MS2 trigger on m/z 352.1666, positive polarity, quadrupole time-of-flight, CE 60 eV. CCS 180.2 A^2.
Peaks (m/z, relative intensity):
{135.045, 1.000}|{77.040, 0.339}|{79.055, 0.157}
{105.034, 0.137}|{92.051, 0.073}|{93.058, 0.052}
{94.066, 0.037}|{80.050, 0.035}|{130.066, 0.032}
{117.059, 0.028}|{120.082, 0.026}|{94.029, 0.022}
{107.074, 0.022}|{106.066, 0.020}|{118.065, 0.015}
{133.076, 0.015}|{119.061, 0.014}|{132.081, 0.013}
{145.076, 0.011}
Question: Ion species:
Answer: [M+H]+
Question: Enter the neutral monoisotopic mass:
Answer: 351.1583
Question: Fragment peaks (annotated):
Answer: 135.045 C8H7O2+; 105.034 C7H5O+; 92.051 C6H6N+; 79.055 C6H7+; 77.040 C6H5+
Question: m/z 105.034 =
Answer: C7H5O+
Question: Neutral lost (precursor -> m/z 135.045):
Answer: C12H15N3O
Question: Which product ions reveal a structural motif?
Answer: 77.040 = phenyl
Question: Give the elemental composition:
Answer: C20H21N3O3
Question: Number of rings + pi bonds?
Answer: 12
Question: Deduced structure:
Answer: O=C1CC(NCc2cccc3c2OCO3)C(c2cccnc2)N1C1CC1
